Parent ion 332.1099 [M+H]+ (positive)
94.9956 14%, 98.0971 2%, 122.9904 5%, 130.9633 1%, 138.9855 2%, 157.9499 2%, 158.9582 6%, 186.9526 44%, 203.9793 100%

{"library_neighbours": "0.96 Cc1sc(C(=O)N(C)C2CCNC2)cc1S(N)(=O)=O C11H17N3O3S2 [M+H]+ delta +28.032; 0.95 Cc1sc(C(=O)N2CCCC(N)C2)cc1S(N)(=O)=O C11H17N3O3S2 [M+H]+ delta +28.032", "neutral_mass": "331.1024", "candidate_formulas": "C13H21N3O3S2 (+0.6 ppm), C10H17ClF3N5O2 (+1.0 ppm), C12H24Cl2FN3S (-7.8 ppm); 64 CHNOPSFCl formulas within 10 ppm", "formula": "C13H21N3O3S2", "name": "2-methyl-5-{4-[(methylamino)methyl]piperidine-1-carbonyl}thiophene-3-sulfonamide", "smiles": "CNCC1CCN(C(=O)c2cc(S(N)(=O)=O)c(C)s2)CC1", "instrument": "Bruker timsTOF Pro 2", "collision_energy": "40 eV", "ccs": "194.6"}
